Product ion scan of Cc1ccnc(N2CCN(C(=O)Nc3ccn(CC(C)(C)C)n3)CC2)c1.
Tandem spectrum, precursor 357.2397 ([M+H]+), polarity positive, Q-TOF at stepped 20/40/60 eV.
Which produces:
79.0538 51
92.0488 74 C6H6N+
94.0673 58
108.0809 112 C7H10N+
110.0354 741 C4H4N3O+
121.0756 81 C7H9N2+
135.0928 855 C8H11N2+
136.0866 52 C7H10N3+
155.1182 75
161.1068 128 C10H13N2+
167.1174 48
173.1295 72
178.1344 999 C10H16N3+
180.1140 674 C9H14N3O+
204.1136 51 C11H14N3O+
357.2342 62
CCS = 265.2
